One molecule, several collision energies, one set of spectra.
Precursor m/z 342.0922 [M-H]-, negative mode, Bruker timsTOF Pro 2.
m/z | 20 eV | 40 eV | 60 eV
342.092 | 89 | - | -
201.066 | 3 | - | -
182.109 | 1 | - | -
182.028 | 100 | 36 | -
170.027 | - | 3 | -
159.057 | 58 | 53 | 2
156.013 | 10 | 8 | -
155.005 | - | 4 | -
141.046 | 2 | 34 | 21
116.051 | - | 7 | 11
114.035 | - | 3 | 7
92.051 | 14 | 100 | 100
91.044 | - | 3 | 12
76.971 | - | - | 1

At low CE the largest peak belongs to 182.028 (C8H8NO2S-); by high CE, 92.051 (C6H6N-) is largest.
Fragments: 182.028 C8H8NO2S-, 159.057 C9H7N2O-, 141.046 C9H5N2-, 116.051 C8H6N-, 92.051 C6H6N-, 91.044 C6H5N-
Formula: C17H17N3O3S
Smiles: O=C(NCCS(=O)(=O)Nc1ccccc1)c1cccc2cc[nH]c12
